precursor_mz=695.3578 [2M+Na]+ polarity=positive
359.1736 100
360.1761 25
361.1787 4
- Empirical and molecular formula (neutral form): C21H24N2O2
- Instrument: Bruker timsTOF Pro 2
- CE: stepped 20/40/60 eV
- Collision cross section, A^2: 272.4
